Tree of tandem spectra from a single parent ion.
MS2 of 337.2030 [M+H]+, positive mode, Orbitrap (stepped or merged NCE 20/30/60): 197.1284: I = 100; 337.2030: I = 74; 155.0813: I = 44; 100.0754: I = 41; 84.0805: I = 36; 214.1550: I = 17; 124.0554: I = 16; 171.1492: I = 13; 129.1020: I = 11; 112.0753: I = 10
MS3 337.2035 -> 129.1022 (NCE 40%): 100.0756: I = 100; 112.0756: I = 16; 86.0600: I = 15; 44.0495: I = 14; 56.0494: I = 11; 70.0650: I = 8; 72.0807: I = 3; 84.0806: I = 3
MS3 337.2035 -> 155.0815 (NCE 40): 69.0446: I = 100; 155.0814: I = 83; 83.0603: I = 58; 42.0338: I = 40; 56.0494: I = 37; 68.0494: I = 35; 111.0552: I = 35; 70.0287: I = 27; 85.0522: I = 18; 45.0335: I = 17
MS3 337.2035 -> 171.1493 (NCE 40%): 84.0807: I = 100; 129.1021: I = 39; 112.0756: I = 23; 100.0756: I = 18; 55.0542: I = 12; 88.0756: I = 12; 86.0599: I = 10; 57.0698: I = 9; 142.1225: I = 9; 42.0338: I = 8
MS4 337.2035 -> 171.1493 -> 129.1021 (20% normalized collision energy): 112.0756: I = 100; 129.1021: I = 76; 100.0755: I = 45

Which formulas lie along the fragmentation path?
C17H26FN4O2+ -(C11H13FN2O)-> C6H13N2O+
C17H26FN4O2+ -(C10H15FN2)-> C7H11N2O2+
C17H26FN4O2+ -(C8H7FN2O)-> C9H19N2O+ -(C3H6)-> C6H13N2O+
Question: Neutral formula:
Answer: C17H25FN4O2
Question: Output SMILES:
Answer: CC(NC(=O)N1CC(C)C(N2CCOCC2)C1)c1cncc(F)c1
